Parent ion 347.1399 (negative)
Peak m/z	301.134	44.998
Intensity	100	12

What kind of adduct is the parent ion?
[M+HCOO]-
Which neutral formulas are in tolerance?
C20H18N2O (-0.7 ppm), C10H24F2N4S2 (+2.2 ppm), C9H23FN4O4S (-2.3 ppm), C11H24ClFN2O4 (+2.8 ppm), C8H21F2N6O2P (-4.9 ppm); 16 CHNOPSFCl formulas within 5 ppm
From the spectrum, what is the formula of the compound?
C20H18N2O
Which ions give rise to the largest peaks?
301.134 C20H17N2O-
Can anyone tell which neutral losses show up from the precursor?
CH2O2 (formic acid from the adduct) to 301.134
What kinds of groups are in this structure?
amide, benzene ring
Candidate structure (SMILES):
O=C(CCc1ccccc1)NN=Cc1cccc2ccccc12
Identified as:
N'-(1-naphthylmethylene)-3-phenylpropanohydrazide
Which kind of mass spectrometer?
Orbitrap ID-X
Which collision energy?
15% (normalized)
